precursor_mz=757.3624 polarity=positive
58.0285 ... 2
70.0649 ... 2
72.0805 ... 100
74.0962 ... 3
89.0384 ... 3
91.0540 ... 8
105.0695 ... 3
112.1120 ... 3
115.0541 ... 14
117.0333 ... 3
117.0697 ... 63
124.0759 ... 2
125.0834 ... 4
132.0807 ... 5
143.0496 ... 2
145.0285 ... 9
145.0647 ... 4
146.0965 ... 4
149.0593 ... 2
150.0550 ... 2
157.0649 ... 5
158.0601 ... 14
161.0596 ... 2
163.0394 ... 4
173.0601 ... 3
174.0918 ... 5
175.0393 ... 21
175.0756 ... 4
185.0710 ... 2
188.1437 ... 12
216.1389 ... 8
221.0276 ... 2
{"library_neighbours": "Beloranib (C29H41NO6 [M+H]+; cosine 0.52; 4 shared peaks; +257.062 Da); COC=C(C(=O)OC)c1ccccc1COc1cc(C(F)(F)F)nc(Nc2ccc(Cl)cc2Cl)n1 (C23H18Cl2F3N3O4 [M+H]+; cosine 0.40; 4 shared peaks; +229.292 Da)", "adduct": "[M+H]+", "formula": "C42H52N4O7S", "diagnostic_ions": "91.0540 = benzyl/tropylium", "class": "Peptidomimetics / Hybrid peptides", "smiles": "c1cc(OC)cc2ccc(S(=O)(=O)NC(CC(=O)NC(Cc3ccc(CN4C(C)CCCC4C)cc3)C(=O)N(C)C(C)C)c3ccc4c(c3)OCO4)cc12", "instrument": "Orbitrap ID-X", "collision_energy": "NCE 60"}
